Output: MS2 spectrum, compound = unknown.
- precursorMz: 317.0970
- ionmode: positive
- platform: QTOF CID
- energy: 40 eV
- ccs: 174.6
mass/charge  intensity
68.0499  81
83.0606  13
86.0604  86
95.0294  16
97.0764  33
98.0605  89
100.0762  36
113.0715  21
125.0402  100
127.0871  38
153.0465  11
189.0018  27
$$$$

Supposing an [M+H]+ ion, M works out to 317.0970 - 1.0073 = 316.0897 Da.
10 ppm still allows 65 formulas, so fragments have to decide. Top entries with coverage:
C11H11F3N6O2 +0.5 ppm, 95%
C13H17FN2O4S +1.3 ppm, 95%
C14H10F2N6O +4.1 ppm, 95%
Coverage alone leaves C13H17FN2O4S and C11H11F3N6O2 tied. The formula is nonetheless C13H17FN2O4S (+1.3 ppm, RDBE 6).
Annotated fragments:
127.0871 C6H11N2O+, loss of C7H7FO3S
125.0402 C7H6FO+, loss of C6H12N2O3S
100.0762 C5H10NO+, loss of C8H8FNO3S
98.0605 C5H8NO+, loss of C8H10FNO3S
97.0764 C5H9N2+, loss of C8H9FO4S
86.0604 C4H8NO+, loss of C9H10FNO3S
68.0499 C4H6N+, loss of C9H12FNO4S
Annotated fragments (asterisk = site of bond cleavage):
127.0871 *N1CCOC2CNCC21
125.0402 *c1ccc(F)c(OC)c1
100.0762 *COC1CNCC1*
98.0605 *COC1CNCC1*
Candidate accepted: COc1cc(S(=O)(=O)N2CCOC3CNCC32)ccc1F, C13H17FN2O4S.
